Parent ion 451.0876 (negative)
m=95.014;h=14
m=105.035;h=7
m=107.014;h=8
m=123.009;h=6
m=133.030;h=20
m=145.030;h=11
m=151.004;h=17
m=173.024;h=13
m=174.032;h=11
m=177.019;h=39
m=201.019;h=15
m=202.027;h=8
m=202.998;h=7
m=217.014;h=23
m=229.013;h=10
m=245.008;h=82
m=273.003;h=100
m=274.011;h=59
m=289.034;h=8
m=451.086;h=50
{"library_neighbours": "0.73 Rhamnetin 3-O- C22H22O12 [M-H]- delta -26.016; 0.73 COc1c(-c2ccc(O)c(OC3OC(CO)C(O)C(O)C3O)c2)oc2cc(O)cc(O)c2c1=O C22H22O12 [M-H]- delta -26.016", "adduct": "[M-H]-", "neutral_mass": "452.0955", "candidate_formulas": "C20H20O12 (-1.3 ppm), C20H11F3N8O2 (-1.8 ppm), C22H15ClF2N6O (-3.4 ppm); 186 CHNOPSFCl formulas within 5 ppm", "formula": "C20H20O12", "smiles": "COc1c(OC2OC(CO)C(O)C(O)C2O)cc(O)c2c(=O)c3c(O)ccc(O)c3oc12", "instrument": "Orbitrap ID-X, MSn scans merged into one pseudo-MS2", "collision_energy": "stepped or merged NCE 20/40/45/60"}
